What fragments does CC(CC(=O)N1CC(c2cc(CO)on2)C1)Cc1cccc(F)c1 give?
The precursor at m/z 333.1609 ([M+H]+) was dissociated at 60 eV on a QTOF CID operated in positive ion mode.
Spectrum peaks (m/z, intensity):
DOMINANT (> 30 %):
109.0452
INTERMEDIATE (5–30 %):
80.0498	83.0294	126.0552	146.0529
MINOR (≤ 5 %):
95.0602	108.0447	161.0765
